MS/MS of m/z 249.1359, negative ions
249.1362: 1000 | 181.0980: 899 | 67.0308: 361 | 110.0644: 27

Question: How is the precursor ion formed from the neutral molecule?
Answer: [M-H]-
Question: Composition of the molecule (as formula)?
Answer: C12H18N4O2
Question: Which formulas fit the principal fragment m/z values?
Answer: 181.0980 C9H13N2O2-, 67.0308 C3H3N2-
Question: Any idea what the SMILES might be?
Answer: CC1CC(=O)NC(C(=O)NCCn2cccn2)C1
Question: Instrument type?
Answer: Bruker timsTOF Pro 2
Question: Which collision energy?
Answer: 20 eV
Question: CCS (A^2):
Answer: 160.8
